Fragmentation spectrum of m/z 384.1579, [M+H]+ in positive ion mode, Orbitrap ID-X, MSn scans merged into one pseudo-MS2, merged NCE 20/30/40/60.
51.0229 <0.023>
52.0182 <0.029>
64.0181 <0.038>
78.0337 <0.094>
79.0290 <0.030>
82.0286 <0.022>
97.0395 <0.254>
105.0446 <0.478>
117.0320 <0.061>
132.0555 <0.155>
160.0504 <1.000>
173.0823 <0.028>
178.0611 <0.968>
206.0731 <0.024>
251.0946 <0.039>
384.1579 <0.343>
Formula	C20H22ClN5O
Fragments	160.0504 C8H6N3O+, 132.0555 C7H6N3+, 105.0446 C6H5N2+
Smiles	Cc1ccc(Cl)cc1N1CCC(CNC(=O)c2c(C)nn3cccnc23)C1
